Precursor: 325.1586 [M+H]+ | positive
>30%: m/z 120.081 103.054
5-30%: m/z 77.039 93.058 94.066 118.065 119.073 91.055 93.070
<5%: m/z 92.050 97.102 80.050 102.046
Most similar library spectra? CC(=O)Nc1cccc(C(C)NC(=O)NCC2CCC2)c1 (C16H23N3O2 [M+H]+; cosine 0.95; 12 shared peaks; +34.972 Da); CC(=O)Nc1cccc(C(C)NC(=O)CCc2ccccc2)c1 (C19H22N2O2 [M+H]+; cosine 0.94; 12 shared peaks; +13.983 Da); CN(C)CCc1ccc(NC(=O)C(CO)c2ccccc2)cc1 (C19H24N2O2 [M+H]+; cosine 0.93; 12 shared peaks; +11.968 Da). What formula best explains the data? C16H24N2O3S. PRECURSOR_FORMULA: C16H25N2O3S+. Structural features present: amide; sulfonamide; benzene ring. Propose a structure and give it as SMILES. CCc1ccc(NC(=O)CC2CCCCC2)cc1S(N)(=O)=O. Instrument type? Bruker timsTOF Pro 2. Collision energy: 60 eV. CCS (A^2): 185.8.
